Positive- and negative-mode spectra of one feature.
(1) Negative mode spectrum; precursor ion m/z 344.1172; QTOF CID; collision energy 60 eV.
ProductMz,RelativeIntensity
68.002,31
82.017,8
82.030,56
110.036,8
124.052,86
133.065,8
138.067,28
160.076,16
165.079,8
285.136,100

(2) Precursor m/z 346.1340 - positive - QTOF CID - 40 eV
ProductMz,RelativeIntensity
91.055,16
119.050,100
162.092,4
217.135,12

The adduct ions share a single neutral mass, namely 345.1245 from 344.1172 as [M-H]-; 345.1267 from 346.1340 as [M+H]+.
Elemental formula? C16H19N5O2S. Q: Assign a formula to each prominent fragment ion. from the [M+H]+ precursor, 217.135 C13H17N2O+; 162.092 C10H12NO+; 119.050 C8H7O+; 91.055 C7H7+. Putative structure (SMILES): Cc1ccc(C(=O)N2CCN(CC(=O)Nc3nncs3)CC2)cc1.
